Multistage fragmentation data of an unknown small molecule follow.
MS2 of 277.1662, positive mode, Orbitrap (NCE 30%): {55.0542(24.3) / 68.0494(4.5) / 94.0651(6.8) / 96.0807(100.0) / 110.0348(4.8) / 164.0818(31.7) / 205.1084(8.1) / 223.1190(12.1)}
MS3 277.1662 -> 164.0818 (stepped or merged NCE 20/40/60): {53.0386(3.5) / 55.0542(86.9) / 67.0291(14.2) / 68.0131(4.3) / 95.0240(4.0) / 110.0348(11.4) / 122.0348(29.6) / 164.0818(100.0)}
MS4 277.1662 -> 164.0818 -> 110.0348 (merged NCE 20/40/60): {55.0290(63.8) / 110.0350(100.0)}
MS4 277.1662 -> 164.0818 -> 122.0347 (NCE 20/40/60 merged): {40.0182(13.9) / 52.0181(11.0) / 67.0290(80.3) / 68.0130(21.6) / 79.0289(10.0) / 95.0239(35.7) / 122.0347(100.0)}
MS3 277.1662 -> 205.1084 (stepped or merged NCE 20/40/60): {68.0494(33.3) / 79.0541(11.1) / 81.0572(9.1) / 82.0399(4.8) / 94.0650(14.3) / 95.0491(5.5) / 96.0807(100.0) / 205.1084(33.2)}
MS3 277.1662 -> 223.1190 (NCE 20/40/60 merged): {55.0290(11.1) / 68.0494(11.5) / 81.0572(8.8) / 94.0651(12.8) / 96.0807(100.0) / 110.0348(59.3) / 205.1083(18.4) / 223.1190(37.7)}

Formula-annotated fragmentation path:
C14H21N4O2+ -(C6H11NO)-> C8H10N3O+ -(C4H6)-> C4H4N3O+
C14H21N4O2+ -(C6H11NO)-> C8H10N3O+ -(C3H6)-> C5H4N3O+
C14H21N4O2+ -(C4H8O)-> C10H13N4O+
C14H21N4O2+ -(C4H6)-> C10H15N4O2+
adduct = [M+H]+
formula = C14H20N4O2
smiles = O=C(Nc1cnn(CC2CC2)c1)N1CC(O)C2(CC2)C1
